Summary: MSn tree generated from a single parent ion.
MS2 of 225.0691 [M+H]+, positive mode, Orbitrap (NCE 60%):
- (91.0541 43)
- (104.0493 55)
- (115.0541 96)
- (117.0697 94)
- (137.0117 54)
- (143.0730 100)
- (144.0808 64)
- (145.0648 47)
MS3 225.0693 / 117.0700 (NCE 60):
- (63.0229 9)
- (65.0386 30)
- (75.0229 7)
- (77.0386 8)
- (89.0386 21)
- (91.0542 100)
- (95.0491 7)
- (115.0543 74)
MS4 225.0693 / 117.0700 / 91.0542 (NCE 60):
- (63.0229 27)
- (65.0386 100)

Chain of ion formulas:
C10H13N2O2S+, minus CH4N2O2S gives C9H9+, minus C2H2 gives C7H7+
1. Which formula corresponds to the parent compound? C10H12N2O2S
2. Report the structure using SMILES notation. c12ccccc1N1CCCC1NS2(=O)=O
